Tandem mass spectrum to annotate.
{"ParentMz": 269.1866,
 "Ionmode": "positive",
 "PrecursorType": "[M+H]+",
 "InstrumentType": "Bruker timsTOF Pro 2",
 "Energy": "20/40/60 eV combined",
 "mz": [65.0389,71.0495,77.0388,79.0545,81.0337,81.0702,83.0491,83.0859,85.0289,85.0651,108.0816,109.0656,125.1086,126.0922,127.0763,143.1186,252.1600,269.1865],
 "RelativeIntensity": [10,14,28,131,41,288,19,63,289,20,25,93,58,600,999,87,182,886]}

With [M+H]+ as the ion type, we get M = 269.1866 - 1.0073 = 268.1793.
10 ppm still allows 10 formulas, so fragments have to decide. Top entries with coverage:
C7H24N8OS -0.2 ppm, 46%
C14H24N2O3 +2.4 ppm, 100%
C12H21FN6 -6.9 ppm, 50%
Only C14H24N2O3 explains m/z 127.0763, assigning it to C7H11O2+; C12H21FN6 does not.
Since C14H24N2O3 explains more fragment intensity than any rival, it was chosen (+2.4 ppm, RDBE 4).
Fragment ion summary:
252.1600 C14H22NO3+, loss of ammonia (H3N)
127.0763 C7H11O2+, loss of C7H14N2O
126.0922 C7H12NO+, loss of C7H13NO2
109.0656 C7H9O+, loss of C7H16N2O2
85.0289 C4H5O2+, loss of C10H20N2O
81.0702 C6H9+, loss of C8H16N2O3
79.0545 C6H7+, loss of C8H18N2O3
Cleavage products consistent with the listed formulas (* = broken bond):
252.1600 *C(=O)C1CCCC(NC(=O)CCC2CCCO2)C1
127.0763 *C(=O)CCC1CCCO1
126.0922 *C1CCCC(C(N)=O)C1
109.0656 *C(=O)C1CCCC(*)C1
Best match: NC(=O)C1CCCC(NC(=O)CCC2CCCO2)C1 [C14H24N2O3]
